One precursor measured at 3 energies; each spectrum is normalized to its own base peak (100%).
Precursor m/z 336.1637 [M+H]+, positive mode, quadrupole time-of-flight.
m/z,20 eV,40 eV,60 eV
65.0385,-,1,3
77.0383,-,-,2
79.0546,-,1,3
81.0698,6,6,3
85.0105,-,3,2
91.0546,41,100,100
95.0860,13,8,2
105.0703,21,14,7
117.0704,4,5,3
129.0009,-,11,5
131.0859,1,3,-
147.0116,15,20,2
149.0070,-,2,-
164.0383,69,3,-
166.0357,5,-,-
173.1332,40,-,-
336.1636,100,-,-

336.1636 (C18H26NO3S+) rules the low-energy spectrum, and 91.0546 (C7H7+) rules the high-energy one.
1. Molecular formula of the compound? C18H25NO3S
2. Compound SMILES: O=C(NC1CCCCC1Cc1ccccc1)C1CCS(=O)(=O)C1
3. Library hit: N-(2-benzylcyclohexyl)-1,1-dioxo-1lambda6-thiolane-3-carboxamide
